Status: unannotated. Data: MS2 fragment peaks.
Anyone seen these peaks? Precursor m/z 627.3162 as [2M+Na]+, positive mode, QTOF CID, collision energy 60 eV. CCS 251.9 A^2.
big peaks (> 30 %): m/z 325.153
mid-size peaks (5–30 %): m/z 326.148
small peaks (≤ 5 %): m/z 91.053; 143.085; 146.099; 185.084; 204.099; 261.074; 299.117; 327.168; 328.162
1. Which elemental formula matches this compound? C17H22N2O3
2. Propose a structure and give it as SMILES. N(C(=O)N1CCC(CO)(c2ccccc2)C1)C1C2COCC21
3. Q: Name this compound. 3-(hydroxymethyl)-N-[(1R,5S,6R)-3-oxabicyclo[3.1.0]hexan-6-yl]-3-phenylpyrrolidine-1-carboxamide
